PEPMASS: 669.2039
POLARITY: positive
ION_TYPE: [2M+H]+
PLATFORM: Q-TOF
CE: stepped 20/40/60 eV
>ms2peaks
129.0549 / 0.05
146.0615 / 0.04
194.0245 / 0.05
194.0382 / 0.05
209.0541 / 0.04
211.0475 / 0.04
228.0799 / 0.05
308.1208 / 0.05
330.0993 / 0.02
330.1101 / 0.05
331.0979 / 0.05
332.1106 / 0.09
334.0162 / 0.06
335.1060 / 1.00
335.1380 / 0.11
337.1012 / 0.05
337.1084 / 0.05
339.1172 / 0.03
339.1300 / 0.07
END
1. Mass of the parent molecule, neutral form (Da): 334.0987
2. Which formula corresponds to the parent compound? C16H18N2O4S
3. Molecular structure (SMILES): c1(S(=O)(=O)N2CCC(CC)(C(=O)O)C2)cccc2ncccc12
